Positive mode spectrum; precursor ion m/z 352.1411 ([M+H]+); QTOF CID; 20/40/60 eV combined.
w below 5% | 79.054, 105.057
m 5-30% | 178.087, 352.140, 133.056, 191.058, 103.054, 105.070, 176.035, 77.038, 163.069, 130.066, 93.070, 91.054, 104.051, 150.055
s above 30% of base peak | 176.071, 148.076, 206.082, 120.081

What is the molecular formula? C18H17N5O3
2D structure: Cc1cc2c(cc1NC(=O)C(C)n1nnc(-c3ccccc3)n1)OCO2
